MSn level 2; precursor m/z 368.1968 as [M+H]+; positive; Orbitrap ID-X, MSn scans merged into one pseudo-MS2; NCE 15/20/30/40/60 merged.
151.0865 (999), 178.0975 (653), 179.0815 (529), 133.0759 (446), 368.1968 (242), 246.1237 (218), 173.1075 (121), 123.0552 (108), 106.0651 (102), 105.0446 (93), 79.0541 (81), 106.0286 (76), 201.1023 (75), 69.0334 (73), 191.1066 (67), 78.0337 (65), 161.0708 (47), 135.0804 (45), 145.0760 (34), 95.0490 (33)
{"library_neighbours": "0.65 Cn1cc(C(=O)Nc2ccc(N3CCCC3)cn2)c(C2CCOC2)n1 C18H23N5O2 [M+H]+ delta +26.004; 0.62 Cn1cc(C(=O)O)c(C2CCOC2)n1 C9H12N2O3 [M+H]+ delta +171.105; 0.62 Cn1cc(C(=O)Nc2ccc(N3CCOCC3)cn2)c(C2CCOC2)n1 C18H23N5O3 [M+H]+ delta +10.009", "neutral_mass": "367.1896", "formula": "C21H25N3O3", "precursor_ion": "C21H26N3O3+", "fragments": "246.1237 C13H16N3O2+; 178.0975 C9H12N3O+; 173.1075 C11H13N2+; 151.0865 C8H11N2O+; 133.0759 C8H9N2+", "smiles": "Cc1ccc(OCCCC(=O)N2CCCc3ccc(C(N)=O)nc32)cc1C"}
